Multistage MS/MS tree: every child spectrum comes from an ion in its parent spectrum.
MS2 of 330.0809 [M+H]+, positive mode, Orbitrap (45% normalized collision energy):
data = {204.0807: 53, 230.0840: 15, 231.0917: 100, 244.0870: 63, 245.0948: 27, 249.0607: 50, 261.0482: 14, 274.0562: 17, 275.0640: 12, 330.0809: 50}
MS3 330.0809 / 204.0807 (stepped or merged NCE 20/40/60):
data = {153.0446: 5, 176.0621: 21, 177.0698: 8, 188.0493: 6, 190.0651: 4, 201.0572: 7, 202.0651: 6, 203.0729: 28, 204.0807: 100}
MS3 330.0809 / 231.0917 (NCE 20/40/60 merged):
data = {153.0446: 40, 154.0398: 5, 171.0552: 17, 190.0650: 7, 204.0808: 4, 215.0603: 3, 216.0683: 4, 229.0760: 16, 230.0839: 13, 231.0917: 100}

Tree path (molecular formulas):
C18H12N5S+, minus C3H2N4S gives C15H10N+
1. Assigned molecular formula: C18H11N5S
2. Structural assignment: c1ccc(-c2cc(-c3nn4cnnc4s3)c3ccccc3n2)cc1
3. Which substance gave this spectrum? 2-phenyl-4-[1,2,4]triazolo[3,4-b][1,3,4]thiadiazol-6-ylquinoline
